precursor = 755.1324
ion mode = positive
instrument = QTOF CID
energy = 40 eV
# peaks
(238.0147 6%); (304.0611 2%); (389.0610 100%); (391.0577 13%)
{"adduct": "[2M+Na]+", "neutral_mass": "366.0708", "formula": "C16H18N2O4S2", "precursor_ion": "C32H36N4NaO8S4+", "fragments": "238.0147 C8H9NNaO4S+", "smiles": "O=S(=O)(NC1(c2nccs2)CCCC1)c1ccc2c(c1)OCCO2", "name": "N-[1-(1,3-thiazol-2-yl)cyclopentyl]-2,3-dihydro-1,4-benzodioxine-6-sulfonamide"}
